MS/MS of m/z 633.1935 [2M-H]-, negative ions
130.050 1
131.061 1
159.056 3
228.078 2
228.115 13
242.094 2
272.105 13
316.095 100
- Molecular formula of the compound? C15H15N3O5
- Annotate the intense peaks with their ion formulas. 316.095 C15H14N3O5-, 272.105 C14H14N3O3-, 228.115 C13H14N3O-
- Annotated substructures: carboxylic acid, amide, pyridine, morpholine, pyrimidine
- Propose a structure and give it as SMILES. N1(C(=O)c2cnc3cc(C)ccn3c2=O)CCOC(C(=O)O)C1
- Instrument: Bruker timsTOF Pro 2
- Energy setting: 40 eV
- Collision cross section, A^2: 227.5
